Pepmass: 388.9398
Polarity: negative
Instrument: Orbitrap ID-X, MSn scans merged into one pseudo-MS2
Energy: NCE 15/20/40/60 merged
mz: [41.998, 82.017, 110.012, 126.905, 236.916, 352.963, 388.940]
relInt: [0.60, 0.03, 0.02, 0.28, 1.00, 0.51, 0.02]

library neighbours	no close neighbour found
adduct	[M+Cl]-
formula	C9H11IN2O5
rdbe	5
class	Pyrimidine nucleosides / Pyrimidine 2-deoxyribonucleosides
groups	alcohol, pyrimidine
smiles	Ic1cn(C2CC(O)C(CO)O2)c(=O)[nH]c1=O
name	idoxuridine
